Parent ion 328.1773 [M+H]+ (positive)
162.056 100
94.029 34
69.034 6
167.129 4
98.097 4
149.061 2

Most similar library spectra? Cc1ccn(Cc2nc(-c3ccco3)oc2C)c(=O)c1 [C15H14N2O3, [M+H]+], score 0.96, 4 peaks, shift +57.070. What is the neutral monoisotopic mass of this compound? 327.1695. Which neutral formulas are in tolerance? C11H27Cl2N7 (-1.5 ppm), C17H21N5O2 (+1.5 ppm), C14H22FN5O3 (-2.0 ppm); 30 CHNOPSFCl formulas within 10 ppm. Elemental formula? C17H21N5O2. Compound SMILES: Cc1oc(-c2ccco2)nc1CN1CCCC(Cn2cncn2)C1. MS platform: Bruker timsTOF Pro 2. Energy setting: 40 eV. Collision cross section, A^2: 175.5.
